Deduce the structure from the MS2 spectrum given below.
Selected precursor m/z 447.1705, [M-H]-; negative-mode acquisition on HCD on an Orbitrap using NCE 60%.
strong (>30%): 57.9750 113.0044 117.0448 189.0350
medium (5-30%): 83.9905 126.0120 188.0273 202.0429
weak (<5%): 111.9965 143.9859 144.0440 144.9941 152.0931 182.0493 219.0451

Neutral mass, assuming [M-H]-: 447.1705 + 1.0073 = 448.1778 Da.
105 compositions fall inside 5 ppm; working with C22H24N8OS (-3.6 ppm; RDBE 15).
Can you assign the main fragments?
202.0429 C10H8N3S-, loss of C12H15N5O
188.0273 C9H6N3S-, loss of C13H17N5O
126.0120 C4H4N3S-, loss of C18H19N5O
Pretty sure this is CN(C)c1nc(N)nc(CSc2nnc(CCc3ccccc3O)n2-c2ccccc2)n1 - formula checks out as C22H24N8OS.
